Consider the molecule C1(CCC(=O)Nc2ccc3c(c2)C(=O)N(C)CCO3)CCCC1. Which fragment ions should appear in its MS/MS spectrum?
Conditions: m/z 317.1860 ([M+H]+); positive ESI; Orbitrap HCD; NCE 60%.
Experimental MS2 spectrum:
- 55.054 34 C4H7+
- 58.065 38 C3H8N+
- 72.044 10 C3H6NO+
- 79.054 90 C6H7+
- 81.070 17 C6H9+
- 106.065 9 C7H8N+
- 107.085 26 C8H11+
- 108.044 100 C6H6NO+
- 134.060 31 C8H8NO+
- 136.039 20 C7H6NO2+
- 136.075 21 C8H10NO+
- 193.097 31 C10H13N2O2+
